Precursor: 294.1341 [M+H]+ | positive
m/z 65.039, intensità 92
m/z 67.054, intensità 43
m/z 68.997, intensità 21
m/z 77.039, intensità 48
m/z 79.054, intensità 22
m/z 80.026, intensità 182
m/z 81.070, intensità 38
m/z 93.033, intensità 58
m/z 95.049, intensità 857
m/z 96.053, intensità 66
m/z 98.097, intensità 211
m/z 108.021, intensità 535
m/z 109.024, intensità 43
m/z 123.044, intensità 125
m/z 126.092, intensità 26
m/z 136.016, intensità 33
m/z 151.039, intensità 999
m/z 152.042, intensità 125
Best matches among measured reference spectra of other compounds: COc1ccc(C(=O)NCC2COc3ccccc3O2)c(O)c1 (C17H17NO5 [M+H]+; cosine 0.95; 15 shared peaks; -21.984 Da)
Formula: C15H19NO5
Interpreted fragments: 151.039 C8H7O3+, 108.021 C6H4O2+, 98.097 C6H12N+, 95.049 C6H7O+, 80.026 C5H4O+
Enter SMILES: COc1ccc(C(=O)N2CC(C(=O)O)CCC2C)c(O)c1
Instrument: Bruker timsTOF Pro 2
CE: 60 eV
CCS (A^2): 166.4
